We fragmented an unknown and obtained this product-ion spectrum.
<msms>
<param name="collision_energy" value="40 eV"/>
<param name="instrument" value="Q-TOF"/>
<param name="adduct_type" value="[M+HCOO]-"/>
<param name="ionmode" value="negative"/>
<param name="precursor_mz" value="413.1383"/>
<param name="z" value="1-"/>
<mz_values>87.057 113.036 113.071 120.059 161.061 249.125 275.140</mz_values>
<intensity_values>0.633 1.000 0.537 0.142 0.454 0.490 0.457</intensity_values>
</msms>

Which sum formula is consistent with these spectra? C17H24N2O5S. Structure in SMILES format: COc1ccc(C)cc1CC(=O)NC(C)C(=O)N1CCS(=O)(=O)CC1.
